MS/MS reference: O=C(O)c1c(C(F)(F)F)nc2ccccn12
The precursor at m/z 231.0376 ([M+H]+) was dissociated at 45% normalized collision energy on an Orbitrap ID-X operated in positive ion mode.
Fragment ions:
strong (>30%): 163.0302 [C8H4FN2O+] 191.0251 [C9H4FN2O2+]
medium (5-30%): 135.0352 167.0415 [C8H5F2N2+] 231.0375 [C9H6F3N2O2+]
weak (<5%): 83.0290 187.0477 [C8H6F3N2+]
